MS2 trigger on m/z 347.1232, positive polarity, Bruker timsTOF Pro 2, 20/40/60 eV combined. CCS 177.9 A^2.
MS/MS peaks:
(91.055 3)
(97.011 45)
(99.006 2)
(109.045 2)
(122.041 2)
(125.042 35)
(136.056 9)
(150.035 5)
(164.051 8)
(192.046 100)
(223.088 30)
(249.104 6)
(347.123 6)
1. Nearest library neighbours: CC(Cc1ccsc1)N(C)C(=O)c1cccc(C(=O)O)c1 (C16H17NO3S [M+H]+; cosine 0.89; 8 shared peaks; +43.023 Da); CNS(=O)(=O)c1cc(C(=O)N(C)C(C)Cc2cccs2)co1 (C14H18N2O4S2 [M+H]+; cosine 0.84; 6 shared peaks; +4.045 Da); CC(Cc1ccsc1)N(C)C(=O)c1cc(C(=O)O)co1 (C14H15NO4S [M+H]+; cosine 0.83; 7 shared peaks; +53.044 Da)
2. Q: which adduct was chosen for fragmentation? [M+H]+
3. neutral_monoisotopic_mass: 346.1151
4. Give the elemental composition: C18H19FN2O2S
5. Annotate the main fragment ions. 249.104 C13H14FN2O2+; 223.088 C11H12FN2O2+; 192.046 C10H7FNO2+; 164.051 C9H7FNO+; 150.035 C8H5FNO+; 136.056 C8H7FN+; 125.042 C7H9S+; 97.011 C5H5S+
6. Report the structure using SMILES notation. CC(Cc1cccs1)N(C)C(=O)c1cc2c(cc1F)NC(=O)CC2
